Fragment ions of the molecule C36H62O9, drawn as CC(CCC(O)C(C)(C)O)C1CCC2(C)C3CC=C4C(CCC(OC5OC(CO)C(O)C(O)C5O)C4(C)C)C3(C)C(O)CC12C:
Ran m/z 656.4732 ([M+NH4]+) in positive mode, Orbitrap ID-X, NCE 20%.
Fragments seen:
(459.3829 100); (441.3728 83); (423.3623 45)
